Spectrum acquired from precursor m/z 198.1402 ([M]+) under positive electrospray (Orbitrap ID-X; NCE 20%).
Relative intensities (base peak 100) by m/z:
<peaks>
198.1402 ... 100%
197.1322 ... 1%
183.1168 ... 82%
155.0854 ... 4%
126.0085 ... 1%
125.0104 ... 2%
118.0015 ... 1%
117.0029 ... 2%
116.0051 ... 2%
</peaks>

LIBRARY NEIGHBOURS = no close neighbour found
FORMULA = C15H18
FRAGMENTS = 183.1168 C14H15+; 155.0854 C12H11+
NEUTRAL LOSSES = CH3 (a methyl radical) to 183.1168
CLASS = Prenol lipids / Sesquiterpenoids
SMILES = Cc1ccc(C(C)C)cc2c(C)ccc1-2
NAME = guaiazulene
